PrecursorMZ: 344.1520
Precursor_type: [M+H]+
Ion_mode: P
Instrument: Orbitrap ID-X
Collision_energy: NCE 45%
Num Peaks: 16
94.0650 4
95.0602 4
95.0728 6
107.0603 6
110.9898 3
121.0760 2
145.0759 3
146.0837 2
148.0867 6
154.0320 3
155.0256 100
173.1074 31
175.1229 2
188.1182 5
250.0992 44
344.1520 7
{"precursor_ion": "C19H23ClN3O+", "fragments": "250.0992 C14H17ClNO+; 188.1182 C11H14N3+; 173.1074 C11H13N2+; 155.0256 C8H8ClO+; 107.0603 C6H7N2+; 95.0728 C6H9N+; 95.0602 C5H7N2+; 94.0650 C6H8N+", "formula": "C19H22ClN3O", "smiles": "COc1cccc(CN2CCC3CN(c4ccccn4)CC32)c1Cl", "name": "2-{1-[(2-chloro-3-methoxyphenyl)methyl]-octahydropyrrolo[2,3-c]pyrrol-5-yl}pyridine"}
